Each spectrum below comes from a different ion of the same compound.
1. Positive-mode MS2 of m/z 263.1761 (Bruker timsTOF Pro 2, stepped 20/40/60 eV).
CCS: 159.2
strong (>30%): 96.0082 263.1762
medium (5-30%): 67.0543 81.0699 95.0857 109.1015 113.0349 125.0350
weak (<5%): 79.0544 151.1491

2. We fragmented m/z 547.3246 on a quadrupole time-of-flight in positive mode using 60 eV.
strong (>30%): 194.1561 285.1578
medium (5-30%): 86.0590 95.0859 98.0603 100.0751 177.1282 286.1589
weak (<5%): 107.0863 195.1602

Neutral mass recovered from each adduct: 262.1688 from 263.1761 as [M+H]+, 262.1677 from 547.3246 as [2M+Na]+.
Q: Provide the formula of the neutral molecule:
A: C15H22N2O2
Q: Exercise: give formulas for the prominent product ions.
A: from the [2M+Na]+ precursor, 285.1578 C15H22N2NaO2+, 177.1282 C12H17O+, 100.0751 C5H10NO+, 98.0603 C5H8NO+, 95.0859 C7H11+
Q: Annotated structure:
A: O=C(c1ccon1)N1CCCC2(CCCCCC2)C1
